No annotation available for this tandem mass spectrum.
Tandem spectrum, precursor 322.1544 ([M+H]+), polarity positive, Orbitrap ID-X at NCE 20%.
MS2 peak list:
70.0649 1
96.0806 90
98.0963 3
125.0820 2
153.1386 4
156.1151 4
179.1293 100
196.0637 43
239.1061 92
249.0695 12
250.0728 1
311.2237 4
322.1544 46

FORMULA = C14H20ClN7
SMILES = CN(c1ncc(Cl)cn1)C1CCN(Cc2ncnn2C)CC1
